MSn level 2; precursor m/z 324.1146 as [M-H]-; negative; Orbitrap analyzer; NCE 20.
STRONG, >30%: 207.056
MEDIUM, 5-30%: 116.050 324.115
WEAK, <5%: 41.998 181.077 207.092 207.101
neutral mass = 325.1227
candidate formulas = C10H17F6N3O2 (-1.9 ppm), C18H16FN3O2 (-2.4 ppm), C12H24ClN3O3S (-2.5 ppm), C11H21F2N5S2 (+3.8 ppm); 24 CHNOPSFCl formulas within 5 ppm
formula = C18H16FN3O2
precursor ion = C18H15FN3O2-
fragments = 116.050 C8H6N-
groups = amide, benzene ring, indole, aryl fluoride
smiles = Cc1ccc(NC(=O)CNC(=O)c2c[nH]c3ccccc23)cc1F
